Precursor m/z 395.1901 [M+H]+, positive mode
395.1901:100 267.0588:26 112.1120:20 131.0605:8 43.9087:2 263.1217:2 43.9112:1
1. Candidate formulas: C22H26N4OS (+0.2 ppm), C23H32Cl2O (-0.5 ppm), C13H27ClN8O4 (-3.9 ppm), C12H27FN10S2 (-4.4 ppm), C23H27N2O2P (+4.6 ppm); 52 CHNOPSFCl formulas within 5 ppm
2. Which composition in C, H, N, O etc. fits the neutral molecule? C22H26N4OS
3. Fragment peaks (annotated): 267.0588 C15H11N2OS+; 131.0605 C8H7N2+; 112.1120 C7H14N+
4. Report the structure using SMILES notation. CN1CCC(CNC(=O)c2ccccc2SCc2cn3ccccc3n2)CC1
5. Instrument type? Orbitrap ID-X
6. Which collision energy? NCE 20
